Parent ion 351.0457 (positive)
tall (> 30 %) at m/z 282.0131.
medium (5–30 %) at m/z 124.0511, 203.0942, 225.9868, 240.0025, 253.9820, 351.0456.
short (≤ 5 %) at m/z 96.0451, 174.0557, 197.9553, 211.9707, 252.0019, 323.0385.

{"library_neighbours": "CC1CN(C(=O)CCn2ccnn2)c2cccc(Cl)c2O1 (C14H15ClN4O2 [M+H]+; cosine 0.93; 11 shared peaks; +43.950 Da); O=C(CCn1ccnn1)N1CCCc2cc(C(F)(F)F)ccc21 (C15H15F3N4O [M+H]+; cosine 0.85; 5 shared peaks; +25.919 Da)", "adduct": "[M+H]+", "formula": "C14H15BrN4O2", "smiles": "CC1CN(C(=O)CCn2ccnn2)c2cc(Br)ccc2O1", "name": "1-(6-bromo-2-methyl-3,4-dihydro-2H-1,4-benzoxazin-4-yl)-3-(1H-1,2,3-triazol-1-yl)propan-1-one", "instrument": "Bruker timsTOF Pro 2", "collision_energy": "20 eV", "ccs": "178.5"}
